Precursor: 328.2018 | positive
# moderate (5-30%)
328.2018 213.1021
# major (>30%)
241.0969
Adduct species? [M+H]+. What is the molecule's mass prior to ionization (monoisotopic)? 327.1947. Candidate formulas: C19H25N3O2 (-0.5 ppm), C9H23F2N9O2 (+0.8 ppm), C11H27ClFN7O (-1.3 ppm), C11H29N5O4S (+1.5 ppm); 13 CHNOPSFCl formulas within 5 ppm. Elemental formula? C19H25N3O2. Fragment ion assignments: 241.0969 C14H13N2O2+, 213.1021 C13H13N2O+. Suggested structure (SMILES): Cc1ccc(-c2ccc(=O)n(CC(=O)NCCC(C)C)n2)cc1C. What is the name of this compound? 2-[3-(3,4-dimethylphenyl)-6-oxo-1,6-dihydropyridazin-1-yl]-N-(3-methylbutyl)acetamide. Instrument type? Orbitrap ID-X. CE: 15% (normalized).
